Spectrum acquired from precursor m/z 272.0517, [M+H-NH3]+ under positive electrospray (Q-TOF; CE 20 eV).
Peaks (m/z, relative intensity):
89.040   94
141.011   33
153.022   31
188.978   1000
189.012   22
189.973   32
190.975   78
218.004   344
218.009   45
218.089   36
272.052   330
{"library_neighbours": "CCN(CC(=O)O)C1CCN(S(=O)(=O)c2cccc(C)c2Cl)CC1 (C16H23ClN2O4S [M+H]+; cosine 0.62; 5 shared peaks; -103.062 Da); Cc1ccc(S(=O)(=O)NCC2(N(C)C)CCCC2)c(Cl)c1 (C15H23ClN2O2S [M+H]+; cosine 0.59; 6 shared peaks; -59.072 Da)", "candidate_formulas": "C7H12ClF3N6O (-1.2 ppm), C10H22ClO3PS (-2.1 ppm), C12H17ClN2O2S (+3.6 ppm), C10H19ClFO4P (+5.6 ppm); 54 CHNOPSFCl formulas within 10 ppm", "formula": "C12H17ClN2O2S", "fragments": "218.004 C8H9ClNO2S+; 188.978 C7H6ClO2S+; 89.040 C7H5+", "smiles": "Cc1ccc(S(=O)(=O)N2CCC(N)CC2)c(Cl)c1"}
